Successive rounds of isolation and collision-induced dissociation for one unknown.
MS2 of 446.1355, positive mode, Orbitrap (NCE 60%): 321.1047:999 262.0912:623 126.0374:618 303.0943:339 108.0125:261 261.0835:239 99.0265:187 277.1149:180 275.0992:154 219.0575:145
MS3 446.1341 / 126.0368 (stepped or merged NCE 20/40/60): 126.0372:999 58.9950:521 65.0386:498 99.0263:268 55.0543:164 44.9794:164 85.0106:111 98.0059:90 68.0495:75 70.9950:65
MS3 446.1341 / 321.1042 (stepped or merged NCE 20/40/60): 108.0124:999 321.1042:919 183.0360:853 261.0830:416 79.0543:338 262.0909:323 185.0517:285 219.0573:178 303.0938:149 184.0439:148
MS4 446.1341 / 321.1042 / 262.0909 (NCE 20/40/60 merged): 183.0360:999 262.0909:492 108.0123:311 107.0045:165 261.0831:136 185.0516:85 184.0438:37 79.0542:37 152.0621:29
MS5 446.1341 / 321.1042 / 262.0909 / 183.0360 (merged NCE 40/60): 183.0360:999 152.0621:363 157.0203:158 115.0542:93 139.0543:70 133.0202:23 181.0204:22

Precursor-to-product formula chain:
C26H25NO2PS+, minus C20H17O2P gives C6H8NS+
C26H25NO2PS+, minus C6H7NS gives C20H18O2P+, minus C2H3O2 gives C18H15P+, minus C6H7 gives C12H8P+
Anyone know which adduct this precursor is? [M]+. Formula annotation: C26H25NO2PS+. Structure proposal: Cc1ncsc1CCOC(=O)C[P+](c1ccccc1)(c1ccccc1)c1ccccc1.
